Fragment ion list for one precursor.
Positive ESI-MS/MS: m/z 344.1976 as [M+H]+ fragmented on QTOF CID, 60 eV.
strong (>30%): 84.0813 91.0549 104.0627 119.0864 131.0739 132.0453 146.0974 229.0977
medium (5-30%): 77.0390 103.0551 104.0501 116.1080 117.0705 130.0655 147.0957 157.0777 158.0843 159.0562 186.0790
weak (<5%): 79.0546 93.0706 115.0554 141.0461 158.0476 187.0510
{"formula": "C19H25N3O3", "smiles": "COC1CCN(C(=O)c2nn(-c3ccc(C(C)C)cc3)cc2O)CC1"}
